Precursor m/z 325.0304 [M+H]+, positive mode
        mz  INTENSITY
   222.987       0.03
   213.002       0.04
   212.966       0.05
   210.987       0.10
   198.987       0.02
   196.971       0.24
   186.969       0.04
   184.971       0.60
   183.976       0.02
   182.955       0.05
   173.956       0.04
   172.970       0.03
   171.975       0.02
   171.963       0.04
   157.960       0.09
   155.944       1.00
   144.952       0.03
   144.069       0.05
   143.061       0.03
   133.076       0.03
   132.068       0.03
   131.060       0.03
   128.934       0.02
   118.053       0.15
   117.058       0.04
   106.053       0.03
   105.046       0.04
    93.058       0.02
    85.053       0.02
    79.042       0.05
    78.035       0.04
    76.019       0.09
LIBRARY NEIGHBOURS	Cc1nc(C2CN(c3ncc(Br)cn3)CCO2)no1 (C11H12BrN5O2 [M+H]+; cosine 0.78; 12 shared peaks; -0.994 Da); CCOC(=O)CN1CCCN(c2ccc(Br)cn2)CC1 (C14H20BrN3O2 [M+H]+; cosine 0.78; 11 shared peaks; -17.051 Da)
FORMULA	C12H13BrN4O2
FRAGMENTS	196.971 C7H6BrN2+; 184.971 C6H6BrN2+; 155.944 C5H3BrN+
SMILES	Cc1nc(C2CN(c3ccc(Br)cn3)CCO2)no1
INSTRUMENT	Bruker timsTOF Pro 2
COLLISION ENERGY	60 eV
CCS	161.5
